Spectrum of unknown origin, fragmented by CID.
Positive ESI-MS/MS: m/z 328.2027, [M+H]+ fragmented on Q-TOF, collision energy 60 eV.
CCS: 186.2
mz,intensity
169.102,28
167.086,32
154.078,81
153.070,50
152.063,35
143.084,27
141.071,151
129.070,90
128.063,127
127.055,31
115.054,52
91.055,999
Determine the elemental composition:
C19H25N3O2
What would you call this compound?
N-ethyl-N-methyl-2-({3-phenyl-8-azabicyclo[3.2.1]oct-2-ene-8-carbonyl}amino)acetamide
SMILES:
CCN(C)C(=O)CNC(=O)N1C2C=C(c3ccccc3)CC1CC2
